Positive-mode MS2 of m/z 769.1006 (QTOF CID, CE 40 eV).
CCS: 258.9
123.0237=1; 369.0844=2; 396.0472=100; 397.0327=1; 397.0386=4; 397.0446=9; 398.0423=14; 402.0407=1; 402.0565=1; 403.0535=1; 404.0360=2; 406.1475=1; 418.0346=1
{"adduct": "[2M+Na]+", "formula": "C17H15N3O3S2", "precursor_ion": "C34H30N6NaO6S4+", "smiles": "O=c1[nH]c(SCc2cccc([N+](=O)[O-])c2)nc2sc3c(c12)CCCC3"}
